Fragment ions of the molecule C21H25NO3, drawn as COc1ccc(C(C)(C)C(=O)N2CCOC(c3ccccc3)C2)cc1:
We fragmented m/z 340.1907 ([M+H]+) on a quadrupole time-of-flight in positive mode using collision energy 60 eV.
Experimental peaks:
Peak m/z | 77.0388 | 78.0462 | 91.0543 | 94.0416 | 108.0573 | 109.0651 | 115.0547 | 117.0703 | 119.0495 | 121.0651 | 134.0730 | 149.0965
int | 7 | 3 | 31 | 10 | 3 | 25 | 4 | 4 | 3 | 100 | 6 | 32
Ion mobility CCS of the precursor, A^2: 179.1
